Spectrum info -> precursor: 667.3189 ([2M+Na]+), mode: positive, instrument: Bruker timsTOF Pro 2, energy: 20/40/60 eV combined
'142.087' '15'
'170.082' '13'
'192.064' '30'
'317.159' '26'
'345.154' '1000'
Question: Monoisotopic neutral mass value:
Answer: 322.1641
Question: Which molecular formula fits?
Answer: C15H22N4O4
Question: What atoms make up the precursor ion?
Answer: C30H44N8NaO8+
Question: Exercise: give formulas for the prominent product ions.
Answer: 345.154 C15H22N4NaO4+; 192.064 C8H11NNaO3+
Question: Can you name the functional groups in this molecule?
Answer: amide; lactam; alcohol
Question: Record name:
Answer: N-[(5-cyclopropyl-1,2,4-oxadiazol-3-yl)methyl]-2-(3-hydroxy-2-oxoazepan-1-yl)-N-methylacetamide
Question: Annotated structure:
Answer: CN(Cc1noc(C2CC2)n1)C(=O)CN1CCCCC(O)C1=O
